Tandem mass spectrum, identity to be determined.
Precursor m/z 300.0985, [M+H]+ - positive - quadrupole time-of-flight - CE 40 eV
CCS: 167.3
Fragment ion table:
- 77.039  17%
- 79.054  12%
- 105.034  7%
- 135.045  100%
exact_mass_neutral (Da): 299.0906
Any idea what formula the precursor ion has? C15H14N3O4+
Fragment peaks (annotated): 135.045 C8H7O2+; 105.034 C7H5O+; 79.054 C6H7+; 77.039 C6H5+
Ion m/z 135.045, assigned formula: C8H7O2+
Seeing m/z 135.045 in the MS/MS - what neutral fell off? C7H7N3O2
What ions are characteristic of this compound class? 77.039 = phenyl
Composition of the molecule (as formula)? C15H13N3O4
Calc. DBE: 11
Structural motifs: benzene ring, furan
Candidate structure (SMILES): Cc1occc1-c1nnc(NCc2cccc3c2OCO3)o1
Structure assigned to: N-[(1,3-dioxaindan-4-yl)methyl]-5-(2-methylfuran-3-yl)-1,3,4-oxadiazol-2-amine
